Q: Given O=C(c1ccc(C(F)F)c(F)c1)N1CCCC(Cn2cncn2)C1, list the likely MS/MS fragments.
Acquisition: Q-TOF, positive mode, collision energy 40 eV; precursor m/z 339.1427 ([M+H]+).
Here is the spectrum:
strong (>30%): 173.0219 [C8H4F3O+]
medium (5-30%): 127.0361 145.0268 [C7H4F3+]
weak (<5%): 250.1045 [C14H14F2NO+] 270.1110 [C14H15F3NO+]
